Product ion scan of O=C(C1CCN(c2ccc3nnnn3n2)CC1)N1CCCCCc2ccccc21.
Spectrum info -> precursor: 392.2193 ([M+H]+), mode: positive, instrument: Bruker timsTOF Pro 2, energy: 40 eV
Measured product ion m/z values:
82.0660(146) C5H8N+, 119.0618(198) C7H7N2+, 120.0820(918) C8H10N+, 132.0455(181) C8H6NO+, 147.0927(1000) C9H11N2+, 256.1708(252) C17H22NO+, 309.1971(197), 392.2203(776) C21H26N7O+
Collision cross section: 199.2
